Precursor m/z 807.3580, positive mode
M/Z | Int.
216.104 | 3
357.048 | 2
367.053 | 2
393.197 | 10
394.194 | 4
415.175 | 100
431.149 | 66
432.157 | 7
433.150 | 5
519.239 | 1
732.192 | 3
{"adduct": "[2M+Na]+", "formula": "C22H24N4O3", "fragments": "415.175 C22H24N4NaO3+", "instrument": "Bruker timsTOF Pro 2", "collision_energy": "20 eV", "ccs": "261.0"}
